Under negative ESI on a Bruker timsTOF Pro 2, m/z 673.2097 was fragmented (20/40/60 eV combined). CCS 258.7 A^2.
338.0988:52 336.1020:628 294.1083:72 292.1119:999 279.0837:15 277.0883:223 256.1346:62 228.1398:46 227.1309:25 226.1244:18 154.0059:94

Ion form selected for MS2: [2M-H]-. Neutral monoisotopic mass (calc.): 337.1081. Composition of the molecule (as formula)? C17H20ClNO4. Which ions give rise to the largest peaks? 292.1119 C16H19ClNO2-, 256.1346 C16H18NO2-, 154.0059 C7H5ClNO-. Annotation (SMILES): COc1ccc(C(NC(=O)C2CCC=CCC2)C(=O)O)cc1Cl.
